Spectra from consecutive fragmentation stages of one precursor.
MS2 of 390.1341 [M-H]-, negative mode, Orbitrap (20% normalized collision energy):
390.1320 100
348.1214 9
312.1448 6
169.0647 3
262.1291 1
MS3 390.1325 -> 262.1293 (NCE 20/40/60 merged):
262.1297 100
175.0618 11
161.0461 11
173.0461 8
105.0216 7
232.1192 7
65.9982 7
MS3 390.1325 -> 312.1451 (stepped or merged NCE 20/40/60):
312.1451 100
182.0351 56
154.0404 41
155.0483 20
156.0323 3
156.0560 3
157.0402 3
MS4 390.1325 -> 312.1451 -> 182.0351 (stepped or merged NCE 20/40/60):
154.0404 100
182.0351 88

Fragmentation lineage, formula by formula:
C18H21ClN5O3- -(C6H5ClO)-> C12H16N5O2-
C18H21ClN5O3- -(C2H3ClO)-> C16H18N5O2- -(C6H14N2O)-> C10H4N3O-
Top-ranked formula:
C18H22ClN5O3
Structural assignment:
CC(=O)Nc1c(C(=O)N2CCN(CCO)CC2)cnn1-c1ccccc1Cl
